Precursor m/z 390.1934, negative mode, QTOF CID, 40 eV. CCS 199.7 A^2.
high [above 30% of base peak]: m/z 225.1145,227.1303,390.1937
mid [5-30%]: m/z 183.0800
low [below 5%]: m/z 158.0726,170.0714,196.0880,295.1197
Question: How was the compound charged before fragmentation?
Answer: [M-H]-
Question: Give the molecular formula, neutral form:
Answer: C22H25N5O2
Question: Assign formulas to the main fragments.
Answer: 227.1303 C13H15N4-, 225.1145 C13H13N4-, 170.0714 C10H8N3-
Question: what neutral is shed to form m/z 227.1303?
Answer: C9H9NO2
Question: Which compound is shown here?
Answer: 1-(2-cyclopentyl-1,3-oxazole-4-carbonyl)-3-(5-phenyl-1H-1,2,4-triazol-3-yl)piperidine
Question: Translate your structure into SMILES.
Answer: O=C(c1coc(C2CCCC2)n1)N1CCCC(c2n[nH]c(-c3ccccc3)n2)C1
